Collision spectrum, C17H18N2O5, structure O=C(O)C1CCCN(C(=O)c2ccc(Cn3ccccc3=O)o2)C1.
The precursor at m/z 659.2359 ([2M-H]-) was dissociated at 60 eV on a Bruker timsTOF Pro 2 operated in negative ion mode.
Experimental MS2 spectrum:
mass/charge | Rel. Int.
:--- | :---
94.0305 | 100
174.0564 | 54
234.0760 | 4
285.1252 | 36
329.1144 | 24
CCS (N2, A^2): 247.2
